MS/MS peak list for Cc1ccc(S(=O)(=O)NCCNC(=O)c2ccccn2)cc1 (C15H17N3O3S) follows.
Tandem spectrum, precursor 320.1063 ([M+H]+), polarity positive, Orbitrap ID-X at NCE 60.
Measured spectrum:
m/z 44.0493=0.15(C2H6N+) 91.0539=0.51(C7H7+) 96.0441=1.00 105.0444=0.72(C6H5N2+) 109.0645=0.32 119.0601=0.44(C7H7N2+) 124.0391=0.40 149.0709=0.29(C8H9N2O+).
